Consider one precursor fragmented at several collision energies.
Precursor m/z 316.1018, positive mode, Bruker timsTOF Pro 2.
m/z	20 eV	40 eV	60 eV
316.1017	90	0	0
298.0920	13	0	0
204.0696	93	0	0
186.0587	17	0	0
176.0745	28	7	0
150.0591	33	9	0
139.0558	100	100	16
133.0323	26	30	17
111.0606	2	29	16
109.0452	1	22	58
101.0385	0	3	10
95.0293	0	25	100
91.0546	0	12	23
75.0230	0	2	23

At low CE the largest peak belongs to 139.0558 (C8H8FO+); by high CE, 95.0293 (C6H4F+) is largest.
adduct: [M+H]+
fragments: 298.0920 C14H17FNO3S+, 186.0587 C8H12NO2S+, 176.0745 C7H14NO2S+, 150.0591 C5H12NO2S+, 139.0558 C8H8FO+, 133.0323 C5H9O2S+, 111.0606 C7H8F+, 109.0452 C7H6F+
formula: C14H18FNO4S
smiles: C(NC(=O)C(C)Oc1cccc(F)c1)C1CCS(=O)(=O)C1
